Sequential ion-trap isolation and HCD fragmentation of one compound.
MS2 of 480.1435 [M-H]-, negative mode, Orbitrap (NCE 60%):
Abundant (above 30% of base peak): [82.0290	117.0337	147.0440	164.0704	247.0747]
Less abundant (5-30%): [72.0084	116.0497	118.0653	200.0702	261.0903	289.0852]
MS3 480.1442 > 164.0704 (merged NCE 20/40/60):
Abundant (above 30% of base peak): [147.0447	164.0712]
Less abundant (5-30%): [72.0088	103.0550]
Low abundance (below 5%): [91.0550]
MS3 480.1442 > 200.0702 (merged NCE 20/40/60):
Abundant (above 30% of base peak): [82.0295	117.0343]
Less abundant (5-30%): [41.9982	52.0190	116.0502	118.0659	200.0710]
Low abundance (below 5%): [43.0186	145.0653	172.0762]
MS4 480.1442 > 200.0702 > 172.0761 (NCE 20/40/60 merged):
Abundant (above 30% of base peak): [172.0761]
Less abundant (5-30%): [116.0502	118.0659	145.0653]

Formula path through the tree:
C29H22NO6- -(C20H12O4)-> C9H10NO2-
Q: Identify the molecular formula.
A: C29H23NO6
Q: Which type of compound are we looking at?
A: Organic acids and derivatives > Carboxylic acids and derivatives
Q: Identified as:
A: EiM07-29223
Q: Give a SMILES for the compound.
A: Cc1c(CC(=O)NC(Cc2ccccc2)C(=O)O)c(=O)oc2cc3occ(-c4ccccc4)c3cc12
